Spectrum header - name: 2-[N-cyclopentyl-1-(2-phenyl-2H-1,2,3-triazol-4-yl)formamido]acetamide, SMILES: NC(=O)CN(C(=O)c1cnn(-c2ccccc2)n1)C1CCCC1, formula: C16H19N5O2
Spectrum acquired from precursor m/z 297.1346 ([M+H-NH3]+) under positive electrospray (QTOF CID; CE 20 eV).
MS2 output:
# mass|Int.
172.051|100
201.078|38
229.072|3
269.140|40
297.135|8
CCS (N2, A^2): 168.5
